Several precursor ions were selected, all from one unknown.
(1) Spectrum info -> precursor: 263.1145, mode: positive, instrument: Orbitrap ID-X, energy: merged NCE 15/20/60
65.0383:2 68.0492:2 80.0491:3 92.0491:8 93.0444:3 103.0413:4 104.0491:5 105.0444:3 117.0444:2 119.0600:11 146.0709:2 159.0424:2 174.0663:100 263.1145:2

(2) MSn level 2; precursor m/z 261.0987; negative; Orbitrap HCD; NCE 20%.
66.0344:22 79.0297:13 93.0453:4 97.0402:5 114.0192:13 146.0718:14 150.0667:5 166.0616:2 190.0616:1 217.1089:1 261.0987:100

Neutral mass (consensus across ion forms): 262.1072 from 263.1145 as [M+H]+; 262.1060 from 261.0987 as [M-H]-
Q: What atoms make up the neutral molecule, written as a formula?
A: C12H14N4O3
Q: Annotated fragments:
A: from the [M-H]- precursor, 150.0667 C7H8N3O-; 146.0718 C8H8N3-; 114.0192 C4H4NO3-; 79.0297 C4H3N2-; 66.0344 C4H4N-
Q: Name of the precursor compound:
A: (2R)-2-{[1-methyl-5-(1H-pyrrol-1-yl)-1H-pyrazol-4-yl]formamido}propanoic acid
Q: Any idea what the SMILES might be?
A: CC(NC(=O)c1cnn(C)c1-n1cccc1)C(=O)O
